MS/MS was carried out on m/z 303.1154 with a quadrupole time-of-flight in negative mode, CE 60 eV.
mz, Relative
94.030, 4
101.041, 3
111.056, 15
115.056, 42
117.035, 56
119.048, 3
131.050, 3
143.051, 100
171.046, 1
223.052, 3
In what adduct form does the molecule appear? [M-H]-. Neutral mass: 304.1223. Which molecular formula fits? C16H17FN2O3. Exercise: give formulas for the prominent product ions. 143.051 C10H7O-; 115.056 C9H7-; 111.056 C5H7N2O-; 94.030 C5H4NO-. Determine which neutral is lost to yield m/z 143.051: C6H9FN2O2. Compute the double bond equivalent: 9. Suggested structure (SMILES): Cc1oc2ccccc2c1CC(=O)N1CC(F)CC1C(N)=O.
